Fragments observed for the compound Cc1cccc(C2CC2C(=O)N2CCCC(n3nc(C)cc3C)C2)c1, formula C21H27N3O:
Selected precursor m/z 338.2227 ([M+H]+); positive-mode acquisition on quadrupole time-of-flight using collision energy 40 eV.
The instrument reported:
  84.0811 (100)
  91.0546 (4)
  97.0763 (2)
  115.0546 (3)
  116.0620 (2)
  131.0861 (30)
  141.0703 (26)
  144.0575 (19)
  159.0810 (42)
  180.1499 (3)
  242.1539 (4)
